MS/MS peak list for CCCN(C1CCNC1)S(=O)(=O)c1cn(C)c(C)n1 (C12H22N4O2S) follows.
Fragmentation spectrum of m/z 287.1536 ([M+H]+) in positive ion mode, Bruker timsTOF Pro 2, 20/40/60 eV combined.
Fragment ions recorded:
- BIG PEAKS: 218.096, 287.154
- MID-SIZE PEAKS: 70.066, 97.076, 159.023
- SMALL PEAKS: 95.061, 98.097, 99.093, 143.028, 161.038, 228.080, 258.128
CCS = 165.8
